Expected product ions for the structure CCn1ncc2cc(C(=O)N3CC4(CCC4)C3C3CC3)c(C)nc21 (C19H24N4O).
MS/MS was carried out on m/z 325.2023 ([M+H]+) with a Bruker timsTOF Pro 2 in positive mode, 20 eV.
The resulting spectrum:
peak_mz = 79.0549 93.0707 121.1020 188.0827 190.0981 205.1096 217.1094 325.2026
relative abundance = 2 5 8 100 2 8 62 100
Ion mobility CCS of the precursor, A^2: 184.1
